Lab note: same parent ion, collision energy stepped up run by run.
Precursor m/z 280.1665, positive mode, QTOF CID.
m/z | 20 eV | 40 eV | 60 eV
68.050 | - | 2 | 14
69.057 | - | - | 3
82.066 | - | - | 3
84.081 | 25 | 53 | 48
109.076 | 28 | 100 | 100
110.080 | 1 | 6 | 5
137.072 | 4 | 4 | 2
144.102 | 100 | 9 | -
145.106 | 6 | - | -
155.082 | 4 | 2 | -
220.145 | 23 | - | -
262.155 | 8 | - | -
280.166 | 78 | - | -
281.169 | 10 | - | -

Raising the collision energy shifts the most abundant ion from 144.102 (C7H14NO2+) to 109.076 (C6H9N2+).
1. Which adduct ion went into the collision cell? [M+H]+
2. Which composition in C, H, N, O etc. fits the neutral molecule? C14H21N3O3
3. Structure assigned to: 2-{1-[2-(3,5-dimethyl-1H-pyrazol-4-yl)acetyl]piperidin-2-yl}acetic acid
4. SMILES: Cc1n[nH]c(C)c1CC(=O)N1CCCCC1CC(=O)O
